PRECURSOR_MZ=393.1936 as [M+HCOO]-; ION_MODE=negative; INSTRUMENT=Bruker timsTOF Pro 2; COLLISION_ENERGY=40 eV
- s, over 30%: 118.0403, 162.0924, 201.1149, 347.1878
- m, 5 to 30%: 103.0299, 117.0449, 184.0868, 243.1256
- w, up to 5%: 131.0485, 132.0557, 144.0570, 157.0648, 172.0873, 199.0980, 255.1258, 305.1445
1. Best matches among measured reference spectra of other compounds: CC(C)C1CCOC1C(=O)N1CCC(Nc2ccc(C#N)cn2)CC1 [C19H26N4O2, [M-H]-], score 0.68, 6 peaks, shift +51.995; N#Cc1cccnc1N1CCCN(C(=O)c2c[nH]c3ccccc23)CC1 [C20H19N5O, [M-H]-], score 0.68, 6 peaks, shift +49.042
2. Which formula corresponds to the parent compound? C21H24N4O
3. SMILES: N#Cc1ccc(NCC2CCCN2C(=O)CCCc2ccccc2)cn1
4. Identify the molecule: 5-({[(2R)-1-(4-phenylbutanoyl)pyrrolidin-2-yl]methyl}amino)pyridine-2-carbonitrile
